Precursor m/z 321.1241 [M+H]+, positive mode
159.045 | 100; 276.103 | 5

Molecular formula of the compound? C19H16N2O3. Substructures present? amide; benzene ring; furan. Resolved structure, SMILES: O=C(c1c(C)oc2ccccc12)N1c2ccccc2CC1C(N)=O. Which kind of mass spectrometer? Bruker timsTOF Pro 2. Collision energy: 20 eV. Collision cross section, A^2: 171.0.
